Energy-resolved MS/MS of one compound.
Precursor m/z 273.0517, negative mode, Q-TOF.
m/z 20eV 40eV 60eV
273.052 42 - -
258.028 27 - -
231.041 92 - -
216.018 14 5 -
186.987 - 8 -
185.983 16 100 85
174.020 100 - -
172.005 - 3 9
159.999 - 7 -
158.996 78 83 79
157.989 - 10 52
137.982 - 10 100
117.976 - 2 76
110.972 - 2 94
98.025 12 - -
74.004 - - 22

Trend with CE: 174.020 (C7H6F2NS-) dominant early, 137.982 (C6HFNS-) dominant late.
1. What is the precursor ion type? [M-H]-
2. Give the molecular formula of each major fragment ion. 258.028 C10H8F2N2O2S-, 231.041 C9H9F2N2OS-, 216.018 C8H6F2N2OS-, 185.983 C7H2F2NOS-, 174.020 C7H6F2NS-, 158.996 C6H3F2NS-, 157.989 C6H2F2NS-, 137.982 C6HFNS-
3. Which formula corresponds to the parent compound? C11H12F2N2O2S
4. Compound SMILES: CSc1c(F)cc(NC(=O)CNC(C)=O)cc1F
